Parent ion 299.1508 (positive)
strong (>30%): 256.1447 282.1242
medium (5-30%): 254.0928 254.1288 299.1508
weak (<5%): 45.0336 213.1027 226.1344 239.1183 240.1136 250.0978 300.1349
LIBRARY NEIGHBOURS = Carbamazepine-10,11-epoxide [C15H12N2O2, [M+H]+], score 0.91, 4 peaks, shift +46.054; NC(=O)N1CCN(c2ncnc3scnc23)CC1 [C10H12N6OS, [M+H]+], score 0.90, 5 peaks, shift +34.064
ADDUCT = [M+H]+
FORMULA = C16H18N4O2
PRECURSOR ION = C16H19N4O2+
FRAGMENTS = 282.1242 C16H16N3O2+, 256.1447 C15H18N3O+, 254.1288 C15H16N3O+, 254.0928 C14H12N3O2+, 240.1136 C14H14N3O+
GROUPS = methoxy, urea, pyridine
SMILES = COCc1cncc(-c2cnc3c(c2)CCCN3C(N)=O)c1
INSTRUMENT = Orbitrap ID-X
COLLISION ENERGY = 30% (normalized)
